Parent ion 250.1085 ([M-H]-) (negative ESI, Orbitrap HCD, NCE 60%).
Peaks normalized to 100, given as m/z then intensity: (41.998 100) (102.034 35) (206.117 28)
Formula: C13H17NO4
Smiles: COCC(C)(C)NC(=O)c1ccc(C(=O)O)cc1
